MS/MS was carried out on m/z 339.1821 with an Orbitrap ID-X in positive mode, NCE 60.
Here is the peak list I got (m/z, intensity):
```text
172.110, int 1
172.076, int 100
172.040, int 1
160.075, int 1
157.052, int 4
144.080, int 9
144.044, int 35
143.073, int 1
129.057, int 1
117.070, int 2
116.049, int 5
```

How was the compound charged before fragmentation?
[M+H]+
Neutral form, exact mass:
338.1743
Precursor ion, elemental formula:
C19H23N4O2+
Determine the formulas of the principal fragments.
172.076 C11H10NO+; 144.080 C10H10N+; 144.044 C9H6NO+
Any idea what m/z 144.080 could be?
C10H10N+
Precursor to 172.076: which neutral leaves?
C8H13N3O
Based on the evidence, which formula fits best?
C19H22N4O2
Rings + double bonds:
11
Substructures:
amide; benzene ring; indole; piperidine
Putative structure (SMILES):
CCn1cc(C(=O)N2CCCC(c3nc(C)no3)C2)c2ccccc21
